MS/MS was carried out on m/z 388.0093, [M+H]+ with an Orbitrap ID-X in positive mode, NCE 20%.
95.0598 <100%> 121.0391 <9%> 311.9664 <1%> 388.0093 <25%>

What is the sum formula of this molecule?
C17H11BrFN3O2
Ion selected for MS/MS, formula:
C17H12BrFN3O2+
Annotate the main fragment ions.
121.0391 C6H5N2O+; 95.0598 C5H7N2+
What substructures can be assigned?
amide, ketone, benzene ring, pyridine, aryl fluoride, aryl bromide
Deduced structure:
c1(C(=O)c2c(F)cccc2Br)c[nH]c(C(=O)Nc2cccnc2)c1
State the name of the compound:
ERK5-IN-2
